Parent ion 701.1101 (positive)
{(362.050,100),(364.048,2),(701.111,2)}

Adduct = [2M+Na]+
Formula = C15H17NO4S2
Fragments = 362.050 C15H17NNaO4S2+
Instrument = Bruker timsTOF Pro 2
Collision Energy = 20 eV
Ccs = 251.3
